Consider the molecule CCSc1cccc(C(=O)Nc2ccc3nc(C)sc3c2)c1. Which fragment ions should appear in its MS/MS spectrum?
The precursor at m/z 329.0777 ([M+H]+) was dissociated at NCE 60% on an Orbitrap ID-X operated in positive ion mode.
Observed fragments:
strong (>30%): 137.0051 [C7H5OS+]
medium (5-30%): 109.0103 [C6H5S+] 125.0052 135.9974 [C7H4OS+] 164.0398 [C8H8N2S+] 165.0364 [C9H9OS+] 166.0316 [C8H8NOS+] 191.0268 [C9H7N2OS+]
